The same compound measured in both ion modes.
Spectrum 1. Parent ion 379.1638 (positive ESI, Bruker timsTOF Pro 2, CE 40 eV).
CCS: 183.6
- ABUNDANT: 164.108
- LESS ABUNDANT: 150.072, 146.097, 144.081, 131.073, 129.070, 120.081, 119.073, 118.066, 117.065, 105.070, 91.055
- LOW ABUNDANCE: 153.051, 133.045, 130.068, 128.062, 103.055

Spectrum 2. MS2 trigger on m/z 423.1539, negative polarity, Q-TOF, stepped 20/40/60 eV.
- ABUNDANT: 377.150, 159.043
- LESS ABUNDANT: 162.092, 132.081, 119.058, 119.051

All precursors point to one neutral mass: 378.1565 from 379.1638 as [M+H]+, 378.1557 from 423.1539 as [M+HCOO]-.
Q: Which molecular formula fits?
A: C20H21F3N2O2
Q: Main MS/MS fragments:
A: from the [M+HCOO]- precursor, 377.150 C20H20F3N2O2-, 162.092 C10H12NO-, 159.043 C8H6F3-, 132.081 C9H10N-, 119.051 C8H7O-
Q: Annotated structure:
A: O=C(NCCc1ccccc1C(F)(F)F)N1CCOC(c2ccccc2)C1
Q: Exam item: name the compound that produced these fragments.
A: 2-phenyl-N-{2-[2-(trifluoromethyl)phenyl]ethyl}morpholine-4-carboxamide
